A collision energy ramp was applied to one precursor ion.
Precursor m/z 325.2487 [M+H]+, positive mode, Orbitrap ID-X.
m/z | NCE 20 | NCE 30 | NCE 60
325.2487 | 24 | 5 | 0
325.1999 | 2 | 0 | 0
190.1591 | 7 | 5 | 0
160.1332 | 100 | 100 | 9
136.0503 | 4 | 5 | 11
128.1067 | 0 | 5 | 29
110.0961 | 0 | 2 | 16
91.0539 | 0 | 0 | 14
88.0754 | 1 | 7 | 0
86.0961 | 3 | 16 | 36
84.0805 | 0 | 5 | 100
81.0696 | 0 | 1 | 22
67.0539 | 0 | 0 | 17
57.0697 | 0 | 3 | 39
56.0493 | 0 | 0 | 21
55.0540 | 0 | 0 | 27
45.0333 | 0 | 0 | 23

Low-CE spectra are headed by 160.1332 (C8H18NO2+); high-CE spectra are headed by 84.0805 (C5H10N+).
{"fragments": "160.1332 C8H18NO2+; 128.1067 C7H14NO+; 110.0961 C7H12N+; 91.0539 C7H7+; 86.0961 C5H12N+; 84.0805 C5H10N+; 81.0696 C6H9+; 67.0539 C5H7+", "formula": "C18H32N2O3", "smiles": "COCC1CN(C(=O)NCC2(C3CCC3)CCC2)CC(C)(C)O1"}
